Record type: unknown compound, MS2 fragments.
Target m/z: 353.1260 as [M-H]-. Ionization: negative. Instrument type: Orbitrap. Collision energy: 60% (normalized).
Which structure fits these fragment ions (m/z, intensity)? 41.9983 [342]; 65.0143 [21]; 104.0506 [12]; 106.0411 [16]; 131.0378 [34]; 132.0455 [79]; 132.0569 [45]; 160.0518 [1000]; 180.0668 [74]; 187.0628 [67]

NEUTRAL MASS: 354.1328
FORMULA: C18H18N4O4
SMILES: COc1cc(OC)cc(C(=O)N2CCc3nc4cc[nH]n4c(=O)c3C2)c1
NAME: 7-(3,5-dimethoxybenzoyl)-5,6,7,8-tetrahydropyrazolo[1,5-a]pyrido[4,3-d]pyrimidin-9(1H)-one
